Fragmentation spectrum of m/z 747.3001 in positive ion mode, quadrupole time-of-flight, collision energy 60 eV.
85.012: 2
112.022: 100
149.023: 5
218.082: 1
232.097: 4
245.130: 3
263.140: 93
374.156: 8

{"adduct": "[2M+H]+", "formula": "C19H23N3O3S", "precursor_ion": "C38H47N6O6S2+", "fragments": "263.140 C14H19N2O3+; 149.023 C8H5O3+; 112.022 C5H6NS+", "smiles": "Cc1ncsc1CN(C)CC1CCN(C(=O)c2cccc(C(=O)O)c2)C1", "name": "3-[3-({methyl[(4-methyl-1,3-thiazol-5-yl)methyl]amino}methyl)pyrrolidine-1-carbonyl]benzoic acid"}
